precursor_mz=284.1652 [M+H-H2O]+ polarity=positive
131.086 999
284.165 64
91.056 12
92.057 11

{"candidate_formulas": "C13H26F3NOS (-0.8 ppm), C9H25FN5O3P (+1.9 ppm), C18H23NO3 (+2.3 ppm), C12H24N5O2P (+5.7 ppm), C13H23F4NO2 (+6.6 ppm); 17 CHNOPSFCl formulas within 10 ppm", "formula": "C18H23NO3", "fragments": "131.086 C10H11+", "smiles": "O=C(O)C1CCCC(C(=O)NCc2ccc(C3CC3)cc2)C1", "instrument": "Bruker timsTOF Pro 2", "collision_energy": "20 eV", "ccs": "173.8"}
